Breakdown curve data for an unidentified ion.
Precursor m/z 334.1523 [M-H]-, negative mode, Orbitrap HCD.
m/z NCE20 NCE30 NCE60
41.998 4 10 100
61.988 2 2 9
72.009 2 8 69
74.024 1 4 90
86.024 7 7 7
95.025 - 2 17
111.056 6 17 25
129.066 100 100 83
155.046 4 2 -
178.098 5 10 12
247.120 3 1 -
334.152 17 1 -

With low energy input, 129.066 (C5H9N2O2-) is the prominent product ion; with high energy input, 41.998 (CNO-) is.
fragments	178.098 C9H12N3O-, 129.066 C5H9N2O2-, 111.056 C5H7N2O-, 95.025 C4H3N2O-, 74.024 C2H4NO2-, 72.009 C2H2NO2-, 41.998 CNO-
formula	C15H21N5O4
smiles	NC(=O)C1CN(C(=O)Nc2ccc(N3CCOCC3)nc2)CCO1
